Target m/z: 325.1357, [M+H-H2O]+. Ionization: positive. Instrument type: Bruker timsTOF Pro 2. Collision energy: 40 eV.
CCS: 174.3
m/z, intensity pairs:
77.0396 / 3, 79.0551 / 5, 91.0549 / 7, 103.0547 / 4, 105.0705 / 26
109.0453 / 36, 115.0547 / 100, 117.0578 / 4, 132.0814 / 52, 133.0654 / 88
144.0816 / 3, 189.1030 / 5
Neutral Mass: 342.1380
Precursor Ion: C19H18FN2O2+
Fragments: 133.0654 C9H9O+, 117.0578 C8H7N+, 115.0547 C9H7+, 109.0453 C7H6F+, 103.0547 C8H7+
Diagnostic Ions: 109.0453 = fluorobenzyl
Formula: C19H19FN2O3
Rdbe: 11
Groups: amide; alcohol; benzene ring; aryl fluoride
Smiles: O=C(Cc1cccc(F)c1)NCC(=O)NC1c2ccccc2CC1O
Name: 2-(3-fluorophenyl)-N-{[(2-hydroxy-2,3-dihydro-1H-inden-1-yl)carbamoyl]methyl}acetamide
